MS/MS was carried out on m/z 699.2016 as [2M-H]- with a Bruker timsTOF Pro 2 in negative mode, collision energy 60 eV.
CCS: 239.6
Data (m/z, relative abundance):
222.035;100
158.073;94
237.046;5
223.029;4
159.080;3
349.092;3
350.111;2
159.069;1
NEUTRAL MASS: 350.1049
FORMULA: C15H18N4O4S
FRAGMENTS: 158.073 C9H8N3-
SMILES: Cc1c(S(=O)(=O)N2CCCC2(C)C(=O)O)cnn1-c1ccccn1
